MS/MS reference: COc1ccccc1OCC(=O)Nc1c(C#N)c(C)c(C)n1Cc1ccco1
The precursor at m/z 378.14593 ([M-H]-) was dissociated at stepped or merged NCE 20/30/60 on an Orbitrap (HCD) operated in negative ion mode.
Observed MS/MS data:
strong (>30%): 108.02078 123.04413 174.06582 298.11768 378.14352
medium (5-30%): 97.02864 134.07124 147.05520 160.05036 214.09692 240.11240 254.09156
weak (<5%): 132.05557 133.06342 144.05572 146.07124 156.05551 227.08085 297.10974
